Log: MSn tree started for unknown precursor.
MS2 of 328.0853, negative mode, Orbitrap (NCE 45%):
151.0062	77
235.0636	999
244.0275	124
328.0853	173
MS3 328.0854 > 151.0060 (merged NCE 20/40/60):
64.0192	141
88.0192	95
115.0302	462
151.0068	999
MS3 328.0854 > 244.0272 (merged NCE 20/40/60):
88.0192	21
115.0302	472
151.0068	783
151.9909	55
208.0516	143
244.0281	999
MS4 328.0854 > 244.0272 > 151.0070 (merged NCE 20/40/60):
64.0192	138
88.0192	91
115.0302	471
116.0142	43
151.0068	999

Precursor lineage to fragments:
C17H15ClN3O2- -(C5H8O)-> C12H7ClN3O-
{"adduct": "[M-H]-", "formula": "C17H16ClN3O2", "smiles": "Clc1cc(NC(=O)CCCC)ccc1-c1nc2ncccc2o1", "name": "N-(3-chloro-4-[1,3]oxazolo[4,5-b]pyridin-2-ylphenyl)pentanamide"}
